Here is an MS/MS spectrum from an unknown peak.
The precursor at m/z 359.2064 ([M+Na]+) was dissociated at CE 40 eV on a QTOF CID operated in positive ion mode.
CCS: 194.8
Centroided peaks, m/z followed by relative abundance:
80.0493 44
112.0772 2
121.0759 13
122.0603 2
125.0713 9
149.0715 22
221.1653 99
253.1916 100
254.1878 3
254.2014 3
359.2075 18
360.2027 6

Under [M+Na]+, neutral M equals 359.2064 - 22.9892 = 336.2172 Da.
Accurate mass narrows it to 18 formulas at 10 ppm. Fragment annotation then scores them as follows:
C17H28N4O3 +3.1 ppm, 98%
C15H25FN8 -4.3 ppm, 98%
C10H25FN10O2 +7.7 ppm, 93%
C22H28N2O -8.9 ppm, 98%
Both C17H28N4O3 and C15H25FN8 account for the product ions equally. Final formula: C17H28N4O3 (+3.1 ppm, RDBE 6).
The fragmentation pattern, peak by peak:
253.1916 C14H25N2O2+, loss of C3H3N2NaO
221.1653 C13H21N2O+, loss of C4H7N2NaO2
149.0715 C8H9N2O+, loss of C9H19N2NaO2
125.0713 C6H9N2O+, loss of C11H19N2NaO2
121.0759 C7H9N2+, loss of C10H19N2NaO3
80.0493 C5H6N+, loss of C12H22N3NaO3
Structural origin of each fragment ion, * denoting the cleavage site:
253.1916 *C1CC(OC)CN1CC(=O)NCC1CCCCC1
221.1653 *C1CC(*)N(CC(=O)NCC2CCCCC2)C1
Taken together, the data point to N-(cyclohexylmethyl)-2-[(2R,4S)-4-methoxy-2-(5-methyl-1,3,4-oxadiazol-2-yl)pyrrolidin-1-yl]acetamide (C17H28N4O3; C1CCCCC1CNC(=O)CN1CC(OC)CC1c1nnc(C)o1).
